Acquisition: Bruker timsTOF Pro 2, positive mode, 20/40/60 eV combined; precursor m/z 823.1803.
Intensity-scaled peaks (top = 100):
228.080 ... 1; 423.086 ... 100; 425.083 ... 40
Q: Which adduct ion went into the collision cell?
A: [2M+Na]+
Q: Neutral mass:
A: 400.0966
Q: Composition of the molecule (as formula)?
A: C19H17ClF4N2O
Q: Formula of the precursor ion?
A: C38H34Cl2F8N4NaO2+
Q: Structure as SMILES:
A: O=C(CN(Cc1ccccc1F)C1CC1)Nc1c(Cl)cccc1C(F)(F)F
Q: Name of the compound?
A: N-[2-chloro-6-(trifluoromethyl)phenyl]-2-{cyclopropyl[(2-fluorophenyl)methyl]amino}acetamide
